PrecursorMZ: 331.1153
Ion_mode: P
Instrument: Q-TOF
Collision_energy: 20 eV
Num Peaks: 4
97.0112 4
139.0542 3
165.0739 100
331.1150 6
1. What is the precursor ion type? [M+H]+
2. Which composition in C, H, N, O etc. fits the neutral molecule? C14H22N2O3S2
3. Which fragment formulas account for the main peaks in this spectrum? 165.0739 C10H13S+, 97.0112 C5H5S+
4. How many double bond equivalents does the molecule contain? 5
5. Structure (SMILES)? CS(=O)(=O)NCCNC(=O)C1(c2cccs2)CCCCC1
